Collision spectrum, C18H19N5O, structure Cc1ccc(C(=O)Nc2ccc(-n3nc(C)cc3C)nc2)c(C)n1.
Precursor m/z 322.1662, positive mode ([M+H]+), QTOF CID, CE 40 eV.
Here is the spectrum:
• 77.0394  6
• 79.0551  7
• 106.0661  90
• 108.0814  21
• 121.0769  8
• 134.0610  100
• 147.0684  8
• 147.0802  11
• 148.0879  19
• 149.0719  10
• 161.0975  18
• 172.0634  6
• 174.0672  15
• 188.1067  12
• 189.1146  50
• 215.0940  45
• 226.0982  15
• 281.1405  14
• 322.1676  75
